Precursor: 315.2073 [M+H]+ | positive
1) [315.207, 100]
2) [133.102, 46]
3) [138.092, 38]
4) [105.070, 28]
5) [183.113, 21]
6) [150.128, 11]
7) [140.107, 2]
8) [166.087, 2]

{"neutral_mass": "314.1994", "formula": "C19H26N2O2", "precursor_ion": "C19H27N2O2+", "fragments": "183.113 C9H15N2O2+; 150.128 C10H16N+; 138.092 C8H12NO+; 133.102 C10H13+; 105.070 C8H9+", "rdbe": "8", "smiles": "CCC(C(=O)NC(C)Cc1ccccc1C)c1c(C)noc1C", "instrument": "Bruker timsTOF Pro 2", "collision_energy": "20 eV", "ccs": "177.2"}
